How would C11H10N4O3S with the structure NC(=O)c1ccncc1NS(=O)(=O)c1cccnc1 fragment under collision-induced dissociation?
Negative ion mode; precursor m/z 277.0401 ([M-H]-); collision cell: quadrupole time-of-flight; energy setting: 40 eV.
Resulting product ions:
78.0347 (4, C5H4N-), 91.0298 (9, C5H3N2-), 92.0379 (32, C5H4N2-), 93.0456 (67, C5H5N2-), 94.0297 (13), 118.0402 (6, C6H4N3-), 141.9967 (10, C5H4NO2S-), 143.0609 (18), 155.9997 (8, C5H4N2O2S-), 157.0069 (6, C5H5N2O2S-), 168.0567 (100), 170.0724 (70), 232.0188 (10, C10H6N3O2S-), 234.0345 (73, C10H8N3O2S-), 259.0294 (15, C11H7N4O2S-), 277.0402 (5, C11H9N4O3S-)
